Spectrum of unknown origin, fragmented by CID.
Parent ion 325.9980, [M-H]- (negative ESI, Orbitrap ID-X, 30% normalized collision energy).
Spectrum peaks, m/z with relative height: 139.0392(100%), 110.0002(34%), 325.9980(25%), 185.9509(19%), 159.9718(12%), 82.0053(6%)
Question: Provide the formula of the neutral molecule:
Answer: C14H11Cl2NO4
Question: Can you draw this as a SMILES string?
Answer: CCOc1coc(C(=O)Nc2ccc(Cl)c(Cl)c2)cc1=O
